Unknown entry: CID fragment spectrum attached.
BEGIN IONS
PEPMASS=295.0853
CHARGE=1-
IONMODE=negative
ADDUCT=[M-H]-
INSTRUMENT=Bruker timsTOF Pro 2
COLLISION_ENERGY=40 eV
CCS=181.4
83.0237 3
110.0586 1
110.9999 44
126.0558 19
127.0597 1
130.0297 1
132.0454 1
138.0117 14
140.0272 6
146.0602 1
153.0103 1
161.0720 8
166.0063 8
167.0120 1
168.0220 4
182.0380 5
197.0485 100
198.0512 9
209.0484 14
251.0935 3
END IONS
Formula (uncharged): C14H17ClN2O3. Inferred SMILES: c1(CNC(=O)CN2CCC(C(=O)O)C2)ccc(Cl)cc1.
